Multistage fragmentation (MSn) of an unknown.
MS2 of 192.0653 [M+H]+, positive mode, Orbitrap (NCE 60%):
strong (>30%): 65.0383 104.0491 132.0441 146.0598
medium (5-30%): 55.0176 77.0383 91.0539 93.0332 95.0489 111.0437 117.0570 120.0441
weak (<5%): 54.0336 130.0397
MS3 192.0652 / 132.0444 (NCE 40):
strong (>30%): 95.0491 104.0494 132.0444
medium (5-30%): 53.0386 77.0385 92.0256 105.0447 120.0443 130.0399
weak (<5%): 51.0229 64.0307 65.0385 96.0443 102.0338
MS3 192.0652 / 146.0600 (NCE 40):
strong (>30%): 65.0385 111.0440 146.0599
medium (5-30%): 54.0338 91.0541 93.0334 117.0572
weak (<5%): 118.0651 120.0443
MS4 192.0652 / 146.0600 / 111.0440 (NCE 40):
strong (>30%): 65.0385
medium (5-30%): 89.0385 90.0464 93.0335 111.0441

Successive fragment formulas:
C10H10NO3+, minus C2H4O2 gives C8H6NO+
C10H10NO3+, minus CH2O2 gives C9H8NO+
Molecular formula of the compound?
C10H9NO3
Best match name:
3-(1,3-benzoxazol-2-yl)propanoic acid
Structure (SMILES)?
O=C(O)CCc1nc2ccccc2o1
